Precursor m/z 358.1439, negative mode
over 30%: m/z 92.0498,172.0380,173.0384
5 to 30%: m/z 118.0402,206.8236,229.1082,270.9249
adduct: [M+Cl]-
formula: C18H21N5O
smiles: CC(C)CC(NC(=O)Nc1ccccc1)c1nnc2ccccn12
instrument: Orbitrap ID-X
collision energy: NCE 60%
